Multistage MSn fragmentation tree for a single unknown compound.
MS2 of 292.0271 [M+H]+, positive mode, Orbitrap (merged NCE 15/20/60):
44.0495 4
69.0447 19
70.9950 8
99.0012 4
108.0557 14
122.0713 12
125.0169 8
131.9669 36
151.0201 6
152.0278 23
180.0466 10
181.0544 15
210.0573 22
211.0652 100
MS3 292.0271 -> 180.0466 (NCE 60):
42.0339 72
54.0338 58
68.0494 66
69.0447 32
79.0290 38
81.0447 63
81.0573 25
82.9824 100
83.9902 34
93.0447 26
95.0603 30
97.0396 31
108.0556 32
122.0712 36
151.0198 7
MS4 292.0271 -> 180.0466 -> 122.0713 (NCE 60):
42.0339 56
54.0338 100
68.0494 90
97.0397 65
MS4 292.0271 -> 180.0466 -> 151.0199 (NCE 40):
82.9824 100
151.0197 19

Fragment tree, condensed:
C8H11ClN5O3S+ -(CH3ClNO3)-> C7H8N4S+ -(CH3N)-> C6H5N3S+
Q: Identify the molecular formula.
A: C8H10ClN5O3S
Q: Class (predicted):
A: Azoles / Thiazoles
Q: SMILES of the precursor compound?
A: CN1COCN(Cc2cnc(Cl)s2)C1=N[N+](=O)[O-]
Q: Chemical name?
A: Thiamethoxam
